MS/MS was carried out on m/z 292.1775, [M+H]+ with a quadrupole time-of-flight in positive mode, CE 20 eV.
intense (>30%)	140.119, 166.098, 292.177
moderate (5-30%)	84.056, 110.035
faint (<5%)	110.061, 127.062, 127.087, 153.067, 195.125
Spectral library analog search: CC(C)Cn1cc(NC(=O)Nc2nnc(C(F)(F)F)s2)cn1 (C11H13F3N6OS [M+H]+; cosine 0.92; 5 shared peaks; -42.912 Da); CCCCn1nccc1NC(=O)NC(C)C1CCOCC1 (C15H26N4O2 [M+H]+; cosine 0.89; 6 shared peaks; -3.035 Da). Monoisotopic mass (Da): 291.1695. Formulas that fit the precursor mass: C11H22FN5O3 (-1.5 ppm), C14H21N5O2 (+2.4 ppm), C9H22ClN9 (+5.3 ppm), C9H21F4N5O (+6.9 ppm), C11H25N5O2S (-9.2 ppm); 9 CHNOPSFCl formulas within 10 ppm. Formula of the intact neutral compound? C14H21N5O2. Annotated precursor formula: C14H22N5O2+. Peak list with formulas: 166.098 C8H12N3O+, 140.119 C7H14N3+, 110.061 C6H8NO+, 110.035 C4H4N3O+, 84.056 C3H6N3+. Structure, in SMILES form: CCCCn1nccc1NC(=O)NCc1c(C)noc1C.
